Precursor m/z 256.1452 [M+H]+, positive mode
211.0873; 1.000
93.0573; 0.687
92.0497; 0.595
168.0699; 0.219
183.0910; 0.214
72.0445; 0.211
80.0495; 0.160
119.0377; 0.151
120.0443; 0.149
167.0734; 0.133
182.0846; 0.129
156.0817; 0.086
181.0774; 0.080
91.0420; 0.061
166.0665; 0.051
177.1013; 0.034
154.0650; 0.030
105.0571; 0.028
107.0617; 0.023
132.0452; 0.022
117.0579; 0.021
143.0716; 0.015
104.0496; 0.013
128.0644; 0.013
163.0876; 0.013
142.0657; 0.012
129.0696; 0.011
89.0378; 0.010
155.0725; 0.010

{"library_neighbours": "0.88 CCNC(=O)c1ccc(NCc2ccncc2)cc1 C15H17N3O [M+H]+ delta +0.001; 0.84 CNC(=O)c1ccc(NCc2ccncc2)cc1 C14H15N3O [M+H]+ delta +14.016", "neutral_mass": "255.1372", "candidate_formulas": "C7H19ClFN7 (+1.9 ppm), C15H17N3O (+3.0 ppm), C10H17F4N3 (+8.1 ppm), C11H23ClFNO2 (-8.7 ppm); 11 CHNOPSFCl formulas within 10 ppm", "formula": "C15H17N3O", "fragments": "211.0873 C13H11N2O+; 93.0573 C6H7N+; 92.0497 C6H6N+", "smiles": "CN(C)C(=O)c1ccc(NCc2ccncc2)cc1", "instrument": "Bruker timsTOF Pro 2", "collision_energy": "40 eV", "ccs": "165.8"}
